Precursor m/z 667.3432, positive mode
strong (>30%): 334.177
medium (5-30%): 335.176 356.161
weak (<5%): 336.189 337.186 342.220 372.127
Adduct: [2M+H]+
Formula: C17H23N3O4
Fragments: 334.177 C17H24N3O4+
Instrument: Bruker timsTOF Pro 2
Collision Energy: 20 eV
Ccs: 260.9
